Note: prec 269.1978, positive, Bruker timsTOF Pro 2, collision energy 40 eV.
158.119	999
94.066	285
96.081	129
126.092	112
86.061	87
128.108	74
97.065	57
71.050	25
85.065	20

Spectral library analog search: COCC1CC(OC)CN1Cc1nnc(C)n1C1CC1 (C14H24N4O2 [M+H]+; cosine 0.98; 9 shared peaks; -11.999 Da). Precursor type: [M+H]+. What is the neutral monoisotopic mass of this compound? 268.1899. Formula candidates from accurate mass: C10H25FN4O3 (-2.0 ppm), C13H24N4O2 (+2.2 ppm), C8H25ClN8 (+5.4 ppm). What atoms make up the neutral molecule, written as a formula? C13H24N4O2. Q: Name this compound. 4-ethyl-3-{[(2S,4S)-4-methoxy-2-(methoxymethyl)pyrrolidin-1-yl]methyl}-5-methyl-4H-1,2,4-triazole. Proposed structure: CCn1c(C)nnc1CN1CC(OC)CC1COC.
